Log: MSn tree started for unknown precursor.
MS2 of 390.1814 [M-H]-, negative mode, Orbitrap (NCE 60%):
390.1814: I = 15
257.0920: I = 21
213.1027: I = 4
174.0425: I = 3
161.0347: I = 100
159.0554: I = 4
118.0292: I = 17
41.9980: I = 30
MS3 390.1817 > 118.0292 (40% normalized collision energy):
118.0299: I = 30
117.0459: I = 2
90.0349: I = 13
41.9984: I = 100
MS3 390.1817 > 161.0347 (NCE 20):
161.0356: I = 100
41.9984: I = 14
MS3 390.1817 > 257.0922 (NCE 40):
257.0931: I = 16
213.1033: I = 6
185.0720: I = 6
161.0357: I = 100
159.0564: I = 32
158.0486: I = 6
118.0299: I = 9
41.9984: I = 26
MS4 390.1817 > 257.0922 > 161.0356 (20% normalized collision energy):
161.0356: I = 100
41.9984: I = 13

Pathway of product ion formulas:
C23H24N3O3- -(C15H19NO)-> C8H5N2O2-
C23H24N3O3- -(C9H11N)-> C14H13N2O3- -(C6H8O)-> C8H5N2O2-
Question: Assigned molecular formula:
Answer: C23H25N3O3
Question: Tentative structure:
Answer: C1CN(C(=O)CCCCCn2c(=O)[nH]c3ccccc3c2=O)Cc2ccccc21
